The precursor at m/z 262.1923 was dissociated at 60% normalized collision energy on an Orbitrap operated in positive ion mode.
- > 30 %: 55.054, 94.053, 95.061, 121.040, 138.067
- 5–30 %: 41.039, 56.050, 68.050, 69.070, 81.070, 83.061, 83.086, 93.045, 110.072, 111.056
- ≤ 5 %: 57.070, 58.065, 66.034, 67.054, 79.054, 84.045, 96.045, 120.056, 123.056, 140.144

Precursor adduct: [M+H]+
Which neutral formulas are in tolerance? C12H24FN3O2 (-0.9 ppm), C13H28NO2P (-2.8 ppm), C15H23N3O (+3.5 ppm); 4 CHNOPSFCl formulas within 5 ppm
MolecularFormula: C15H23N3O
Assign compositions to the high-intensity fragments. 138.067 C6H8N3O+, 121.040 C6H5N2O+, 95.061 C5H7N2+, 94.053 C5H6N2+, 93.045 C5H5N2+, 69.070 C5H9+, 68.050 C4H6N+, 55.054 C4H7+
Putative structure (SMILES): C(=O)(Cc1cncnc1)NC(CC)C1CCCCC1
